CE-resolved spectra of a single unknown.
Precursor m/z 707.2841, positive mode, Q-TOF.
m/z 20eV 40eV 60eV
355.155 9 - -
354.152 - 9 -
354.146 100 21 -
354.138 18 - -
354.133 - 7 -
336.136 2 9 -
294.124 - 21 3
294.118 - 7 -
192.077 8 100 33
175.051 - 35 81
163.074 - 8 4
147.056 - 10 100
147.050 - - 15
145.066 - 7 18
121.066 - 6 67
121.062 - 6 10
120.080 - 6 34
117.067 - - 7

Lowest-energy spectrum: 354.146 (C19H20N3O4+) on top. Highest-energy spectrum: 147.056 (C8H7N2O+) on top.
How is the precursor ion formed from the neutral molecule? [2M+H]+. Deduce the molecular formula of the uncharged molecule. C19H19N3O4. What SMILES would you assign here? Cc1ccccc1C(CC(=O)O)NC(=O)Cn1c(=O)[nH]c2ccccc21.
